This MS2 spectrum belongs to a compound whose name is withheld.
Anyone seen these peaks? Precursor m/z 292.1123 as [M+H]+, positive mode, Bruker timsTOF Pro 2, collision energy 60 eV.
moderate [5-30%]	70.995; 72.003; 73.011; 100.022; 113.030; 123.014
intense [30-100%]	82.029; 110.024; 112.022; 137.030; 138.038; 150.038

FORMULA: C14H17N3O2S
SMILES: Cc1cc(C(=O)N2CCCCC2c2nc(C)cs2)on1
